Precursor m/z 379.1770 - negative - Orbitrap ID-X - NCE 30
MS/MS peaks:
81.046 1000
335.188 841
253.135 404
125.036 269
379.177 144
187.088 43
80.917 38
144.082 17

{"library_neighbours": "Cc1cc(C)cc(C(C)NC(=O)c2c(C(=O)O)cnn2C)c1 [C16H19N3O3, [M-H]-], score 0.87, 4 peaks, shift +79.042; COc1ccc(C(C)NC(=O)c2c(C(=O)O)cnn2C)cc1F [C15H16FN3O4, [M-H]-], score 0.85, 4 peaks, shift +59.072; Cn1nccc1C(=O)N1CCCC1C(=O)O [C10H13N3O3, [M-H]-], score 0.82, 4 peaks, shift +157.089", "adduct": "[M-H]-", "candidate_formulas": "C18H28ClF3N2O (+0.1 ppm), C21H24N4O3 (-1.5 ppm), C14H29FN6OS2 (+3.8 ppm), C15H30Cl2N6O (-4.0 ppm); 35 CHNOPSFCl formulas within 5 ppm", "formula": "C21H24N4O3", "fragments": "335.188 C20H23N4O-, 253.135 C16H17N2O-, 187.088 C11H11N2O-, 125.036 C5H5N2O2-, 81.046 C4H5N2-", "smiles": "Cc1cc(C)c2cc(C(=O)N3CCC(n4ncc(C(=O)O)c4C)CC3)[nH]c2c1"}
